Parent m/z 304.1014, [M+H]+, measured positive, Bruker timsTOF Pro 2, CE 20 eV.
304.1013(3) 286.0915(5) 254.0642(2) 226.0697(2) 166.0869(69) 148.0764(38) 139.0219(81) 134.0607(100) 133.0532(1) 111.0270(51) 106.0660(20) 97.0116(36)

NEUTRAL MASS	303.0929
FORMULA	C16H17NO3S
PRECURSOR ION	C16H18NO3S+
RDBE	9
GROUPS	ester; amide; methoxy; benzene ring; thiophene
SMILES	O=C(Cc1ccccc1NC(=O)CCc1ccsc1)OC
